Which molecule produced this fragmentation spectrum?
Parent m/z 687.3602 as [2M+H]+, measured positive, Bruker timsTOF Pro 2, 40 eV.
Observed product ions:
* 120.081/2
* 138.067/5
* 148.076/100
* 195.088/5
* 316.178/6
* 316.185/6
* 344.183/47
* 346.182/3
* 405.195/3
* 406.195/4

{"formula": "C16H21N7O2", "rdbe": "10", "smiles": "CN(C)c1ccc(C(=O)N2CCN(C(=O)Cn3cnnn3)CC2)cc1"}
